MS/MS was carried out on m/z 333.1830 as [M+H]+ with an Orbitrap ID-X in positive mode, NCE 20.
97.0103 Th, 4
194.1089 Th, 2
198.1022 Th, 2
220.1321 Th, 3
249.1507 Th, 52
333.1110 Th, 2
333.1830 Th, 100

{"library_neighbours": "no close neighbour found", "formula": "C16H21FN6O", "precursor_ion": "C16H22FN6O+", "groups": "tertiary amine; piperazine; pyrimidine; aryl fluoride", "name": "2-cyclopropyl-5-fluoro-4-methyl-6-{4-[(5-methyl-1,3,4-oxadiazol-2-yl)methyl]piperazin-1-yl}pyrimidine", "smiles": "Cc1nnc(CN2CCN(c3nc(C4CC4)nc(C)c3F)CC2)o1"}
